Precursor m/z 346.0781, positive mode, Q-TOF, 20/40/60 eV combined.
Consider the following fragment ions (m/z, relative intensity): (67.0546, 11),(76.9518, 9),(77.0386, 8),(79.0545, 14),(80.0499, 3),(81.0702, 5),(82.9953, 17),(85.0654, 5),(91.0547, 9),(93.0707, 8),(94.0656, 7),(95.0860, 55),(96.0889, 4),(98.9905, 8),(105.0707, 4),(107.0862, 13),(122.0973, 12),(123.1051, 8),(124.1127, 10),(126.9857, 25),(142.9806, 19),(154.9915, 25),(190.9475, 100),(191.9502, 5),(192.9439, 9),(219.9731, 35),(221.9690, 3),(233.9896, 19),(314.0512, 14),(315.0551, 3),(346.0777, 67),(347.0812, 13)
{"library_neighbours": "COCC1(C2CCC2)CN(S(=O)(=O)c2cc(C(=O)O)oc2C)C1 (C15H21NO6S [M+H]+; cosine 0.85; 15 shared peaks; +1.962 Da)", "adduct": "[M+H]+", "candidate_formulas": "C14H19NO5S2 (+1.0 ppm), C16H18Cl2FNO2 (+2.8 ppm), C15H21ClNO2PS (-3.2 ppm), C10H18F2N3O4PS (-4.5 ppm), C8H12F4N7O2P (-5.2 ppm); 92 CHNOPSFCl formulas within 10 ppm", "formula": "C14H19NO5S2", "fragments": "233.9896 C7H8NO4S2+; 219.9731 C6H6NO4S2+; 190.9475 C5H3O4S2+; 126.9857 C5H3O2S+; 95.0860 C7H11+", "name": "4-{[3-cyclobutyl-3-(methoxymethyl)azetidin-1-yl]sulfonyl}thiophene-2-carboxylic acid", "smiles": "O=S(=O)(c1csc(C(=O)O)c1)N1CC(COC)(C2CCC2)C1"}
